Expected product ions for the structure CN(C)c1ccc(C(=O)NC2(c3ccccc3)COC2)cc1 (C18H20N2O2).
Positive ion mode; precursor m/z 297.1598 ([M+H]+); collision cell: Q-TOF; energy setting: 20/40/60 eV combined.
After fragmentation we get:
strong (>30%): 148.077 [C9H10NO+] 297.160 [C18H21N2O2+]
medium (5-30%): 134.061 [C8H8NO+] 105.064 147.093 [C9H11N2+] 120.082 [C8H10N+] 267.150 [C17H19N2O+] 77.039 [C6H5+] 79.055 [C6H7+] 103.055 [C8H7+] 91.055 [C7H7+] 165.103 [C9H13N2O+]
Collision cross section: 172.4
